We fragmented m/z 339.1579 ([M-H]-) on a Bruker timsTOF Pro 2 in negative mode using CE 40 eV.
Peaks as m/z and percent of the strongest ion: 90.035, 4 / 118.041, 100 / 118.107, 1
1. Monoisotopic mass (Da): 340.1648
2. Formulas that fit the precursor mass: C9H22ClFN10O (+0.3 ppm), C17H20N6O2 (+1.2 ppm), C15H25N4O3P (-3.7 ppm), C12H20F4N6O (+5.0 ppm), C17H25FN2O2S (+9.1 ppm); 47 CHNOPSFCl formulas within 10 ppm
3. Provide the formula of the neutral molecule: C17H20N6O2
4. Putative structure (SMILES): CC1Cc2c(C(=O)NCCn3nnc4ccccc43)n[nH]c2C(C)O1
